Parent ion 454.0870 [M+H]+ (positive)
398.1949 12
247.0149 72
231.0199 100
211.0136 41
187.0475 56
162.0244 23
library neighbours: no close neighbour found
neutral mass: 453.0793
formula: C20H18F3N3O2S2
fragments: 231.0199 C9H6F3N2S+, 211.0136 C9H5F2N2S+, 162.0244 C8H6N2S+
smiles: Cc1sc(-c2cc(C(F)(F)F)[nH]n2)cc1S(=O)(=O)N1CC=C(c2ccccc2)CC1
instrument: Orbitrap ID-X
collision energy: NCE 60%
